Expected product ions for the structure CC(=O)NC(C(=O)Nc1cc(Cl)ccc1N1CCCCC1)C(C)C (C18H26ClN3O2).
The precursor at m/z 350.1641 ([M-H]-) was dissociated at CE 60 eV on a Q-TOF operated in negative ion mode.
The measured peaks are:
115.030: 3 "C7H3N2-"
141.022: 26 "C6H6ClN2-"
151.007: 100 "C7H4ClN2-"
164.014: 5
207.069: 13 "C11H12ClN2-"
209.085: 43 "C11H14ClN2-"
